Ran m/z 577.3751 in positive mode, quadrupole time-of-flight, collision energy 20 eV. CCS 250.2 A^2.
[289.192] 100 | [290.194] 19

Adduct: [2M+H]+
Neutral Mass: 288.1838
Formula: C17H24N2O2
Precursor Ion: C34H49N4O4+
